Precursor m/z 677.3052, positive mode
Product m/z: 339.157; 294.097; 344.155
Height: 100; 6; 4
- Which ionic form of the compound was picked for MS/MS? [2M+H]+
- Elemental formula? C17H18N6O2
- Formula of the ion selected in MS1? C34H37N12O4+
- Write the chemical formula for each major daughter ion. 339.157 C17H19N6O2+, 294.097 C15H12N5O2+
- Which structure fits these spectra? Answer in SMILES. CCNC(=O)c1ccc(C)c(NC(=O)c2cnc3c(c2)nnn3C)c1
- Instrument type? Bruker timsTOF Pro 2
- Which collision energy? 20 eV
- CCS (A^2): 249.6
